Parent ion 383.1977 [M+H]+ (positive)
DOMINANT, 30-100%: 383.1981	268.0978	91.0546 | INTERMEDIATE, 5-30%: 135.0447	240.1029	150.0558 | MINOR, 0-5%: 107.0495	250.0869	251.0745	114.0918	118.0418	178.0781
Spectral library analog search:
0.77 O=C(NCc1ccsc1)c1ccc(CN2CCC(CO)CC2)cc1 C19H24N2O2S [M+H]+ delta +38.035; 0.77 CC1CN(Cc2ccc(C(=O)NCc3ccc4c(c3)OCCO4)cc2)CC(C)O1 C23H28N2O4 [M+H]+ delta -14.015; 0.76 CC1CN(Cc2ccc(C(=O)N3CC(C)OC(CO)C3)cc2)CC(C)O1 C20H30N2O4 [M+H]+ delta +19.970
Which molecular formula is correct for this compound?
C22H26N2O4
Composition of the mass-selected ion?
C22H27N2O4+
Label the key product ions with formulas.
268.0978 C16H14NO3+, 135.0447 C8H7O2+, 91.0546 C7H7+
RDBE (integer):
11
Structure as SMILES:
CC1CN(Cc2ccc(C(=O)NCc3ccc(C(=O)O)cc3)cc2)CC(C)O1
MS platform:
Bruker timsTOF Pro 2
Energy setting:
20/40/60 eV combined
CCS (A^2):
192.0
